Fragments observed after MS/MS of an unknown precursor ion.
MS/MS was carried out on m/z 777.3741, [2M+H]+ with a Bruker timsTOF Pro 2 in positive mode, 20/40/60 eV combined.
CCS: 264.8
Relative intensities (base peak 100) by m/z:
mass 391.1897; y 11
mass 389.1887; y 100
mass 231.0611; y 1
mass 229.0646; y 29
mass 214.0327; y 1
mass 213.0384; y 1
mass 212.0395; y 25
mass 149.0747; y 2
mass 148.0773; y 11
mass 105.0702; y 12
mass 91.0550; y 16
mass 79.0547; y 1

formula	C21H28N2O3S
smiles	CC(=O)Nc1cc(S(=O)(=O)NCC(Cc2ccccc2)C(C)C)ccc1C
name	N-{5-[(2-benzyl-3-methylbutyl)sulfamoyl]-2-methylphenyl}acetamide
